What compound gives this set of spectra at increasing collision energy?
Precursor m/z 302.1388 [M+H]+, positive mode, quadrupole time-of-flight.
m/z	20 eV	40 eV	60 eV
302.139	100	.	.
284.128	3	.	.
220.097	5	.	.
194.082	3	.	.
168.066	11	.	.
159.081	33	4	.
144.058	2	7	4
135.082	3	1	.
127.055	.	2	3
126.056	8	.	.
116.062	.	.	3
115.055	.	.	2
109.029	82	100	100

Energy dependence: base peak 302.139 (C17H20NO4+) at low CE -> 109.029 (C6H5O2+) at high CE.
- Top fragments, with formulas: 168.066 C8H10NO3+; 159.081 C11H11O+; 109.029 C6H5O2+
- Which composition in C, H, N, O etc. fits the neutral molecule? C17H19NO4
- Which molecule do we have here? 5-(3-methoxyphenyl)-1-(2-methylfuran-3-carbonyl)pyrrolidin-3-ol
- Identify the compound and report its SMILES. COc1cccc(C2CC(O)CN2C(=O)c2ccoc2C)c1
